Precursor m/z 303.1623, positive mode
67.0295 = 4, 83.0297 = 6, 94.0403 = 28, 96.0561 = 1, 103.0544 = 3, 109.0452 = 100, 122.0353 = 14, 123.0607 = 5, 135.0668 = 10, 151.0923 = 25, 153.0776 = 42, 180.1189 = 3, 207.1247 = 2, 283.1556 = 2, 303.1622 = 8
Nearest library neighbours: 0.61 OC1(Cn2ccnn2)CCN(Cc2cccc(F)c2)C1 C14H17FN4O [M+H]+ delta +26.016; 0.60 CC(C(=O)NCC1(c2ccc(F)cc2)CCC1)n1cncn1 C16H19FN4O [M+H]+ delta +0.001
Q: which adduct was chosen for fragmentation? [M+H]+
Formulas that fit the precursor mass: C18H23ClN2 (+0.2 ppm), C16H19FN4O (+2.4 ppm), C16H22N4S (-4.9 ppm), C11H25F2N2O3P (-6.8 ppm); 23 CHNOPSFCl formulas within 10 ppm
What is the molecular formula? C16H19FN4O
What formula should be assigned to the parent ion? C16H20FN4O+
Can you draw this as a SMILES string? CC(C)C(c1ccc(F)cc1)N(C)C(=O)c1nccnc1N
Instrument: Bruker timsTOF Pro 2
Collision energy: 20/40/60 eV combined
CCS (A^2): 177.2
